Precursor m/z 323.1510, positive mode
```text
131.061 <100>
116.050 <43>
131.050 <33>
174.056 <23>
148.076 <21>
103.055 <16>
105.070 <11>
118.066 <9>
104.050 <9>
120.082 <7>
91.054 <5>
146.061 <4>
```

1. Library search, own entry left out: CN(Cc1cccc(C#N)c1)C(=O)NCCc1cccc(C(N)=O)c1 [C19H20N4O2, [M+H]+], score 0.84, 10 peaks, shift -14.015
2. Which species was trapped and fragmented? [M+H]+
3. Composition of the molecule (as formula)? C18H18N4O2
4. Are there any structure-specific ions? 91.054 = benzyl/tropylium
5. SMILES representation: N#Cc1ccc(CNC(=O)NCCc2cccc(C(N)=O)c2)cc1
6. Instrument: Bruker timsTOF Pro 2
7. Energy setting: 40 eV
8. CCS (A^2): 169.0
